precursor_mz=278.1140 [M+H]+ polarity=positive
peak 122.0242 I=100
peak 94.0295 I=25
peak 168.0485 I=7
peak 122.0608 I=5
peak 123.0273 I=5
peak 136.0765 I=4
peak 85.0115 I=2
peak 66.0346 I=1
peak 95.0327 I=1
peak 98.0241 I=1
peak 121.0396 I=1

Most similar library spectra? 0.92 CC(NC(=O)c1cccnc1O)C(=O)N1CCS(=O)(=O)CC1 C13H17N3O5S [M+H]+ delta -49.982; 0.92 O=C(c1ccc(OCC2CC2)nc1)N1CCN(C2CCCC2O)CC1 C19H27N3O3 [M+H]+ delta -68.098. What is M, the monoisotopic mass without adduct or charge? 277.1063. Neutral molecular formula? C13H15N3O4. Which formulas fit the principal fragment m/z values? 122.0608 C7H8NO+; 122.0242 C6H4NO2+; 94.0295 C5H4NO+. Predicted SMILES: c1(O)ncccc1C(=O)NC1CC(=O)N(C(C)C)C1=O. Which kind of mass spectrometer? Bruker timsTOF Pro 2. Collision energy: 40 eV. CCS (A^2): 162.4.
